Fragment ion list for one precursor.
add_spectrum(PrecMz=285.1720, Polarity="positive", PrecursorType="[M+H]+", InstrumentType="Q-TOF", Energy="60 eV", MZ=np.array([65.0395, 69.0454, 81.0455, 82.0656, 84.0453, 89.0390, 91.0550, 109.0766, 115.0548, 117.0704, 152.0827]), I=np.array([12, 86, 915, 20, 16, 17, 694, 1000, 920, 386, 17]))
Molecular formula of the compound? C16H20N4O. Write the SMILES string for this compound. c1ccc(C2CCN2C(=O)NCCCn2cccn2)cc1. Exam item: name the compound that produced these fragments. 2-phenyl-N-[3-(1H-pyrazol-1-yl)propyl]azetidine-1-carboxamide.
